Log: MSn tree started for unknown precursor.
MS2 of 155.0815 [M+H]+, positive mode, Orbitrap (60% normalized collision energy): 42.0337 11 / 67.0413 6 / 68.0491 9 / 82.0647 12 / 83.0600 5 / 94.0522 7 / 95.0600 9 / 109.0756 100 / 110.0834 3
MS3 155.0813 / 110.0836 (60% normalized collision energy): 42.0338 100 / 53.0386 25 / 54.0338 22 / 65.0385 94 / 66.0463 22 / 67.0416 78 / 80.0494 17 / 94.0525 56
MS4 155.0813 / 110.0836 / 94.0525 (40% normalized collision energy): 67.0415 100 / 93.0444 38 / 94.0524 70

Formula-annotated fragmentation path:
C7H11N2O2+, minus CHO2 gives C6H10N2+, minus CH4 gives C5H6N2+
{"formula": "C7H10N2O2", "smiles": "c1cnn(C)c1C(C)C(=O)O"}
